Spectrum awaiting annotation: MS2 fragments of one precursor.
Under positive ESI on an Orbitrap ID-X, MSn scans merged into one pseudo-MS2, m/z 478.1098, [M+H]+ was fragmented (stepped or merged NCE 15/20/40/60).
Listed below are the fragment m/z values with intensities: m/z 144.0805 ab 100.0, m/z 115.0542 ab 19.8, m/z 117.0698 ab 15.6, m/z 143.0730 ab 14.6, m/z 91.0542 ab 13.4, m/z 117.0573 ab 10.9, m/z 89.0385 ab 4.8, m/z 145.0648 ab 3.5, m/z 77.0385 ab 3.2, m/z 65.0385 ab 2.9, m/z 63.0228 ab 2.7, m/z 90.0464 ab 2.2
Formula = C21H23N3O6S2
Smiles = CCOc1ccc(N2C(=O)CCS2(=O)=O)cc1S(=O)(=O)NCCc1c[nH]c2ccccc12
